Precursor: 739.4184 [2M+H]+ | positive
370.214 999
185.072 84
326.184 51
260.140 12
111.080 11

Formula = C21H27N3O3
Rdbe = 10
Groups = amide, benzene ring, morpholine, pyrazole
Smiles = N1(C(=O)c2ccc(-n3cccn3)c(C)c2)CC(C)OC2(CCOC(C)C2)C1
Instrument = Bruker timsTOF Pro 2
Collision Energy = 40 eV
Ccs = 278.0
